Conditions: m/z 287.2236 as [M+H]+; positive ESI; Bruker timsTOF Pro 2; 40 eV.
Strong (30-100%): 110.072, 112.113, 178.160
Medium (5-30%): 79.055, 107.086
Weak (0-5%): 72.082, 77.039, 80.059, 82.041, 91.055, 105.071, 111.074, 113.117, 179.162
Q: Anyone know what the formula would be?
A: C17H26N4
Q: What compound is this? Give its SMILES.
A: CC(C)C(NCC1CC2C=CC1C2)c1nnc2n1CCC2
Q: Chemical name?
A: ({bicyclo[2.2.1]hept-5-en-2-yl}methyl)(2-methyl-1-{5H,6H,7H-pyrrolo[2,1-c][1,2,4]triazol-3-yl}propyl)amine
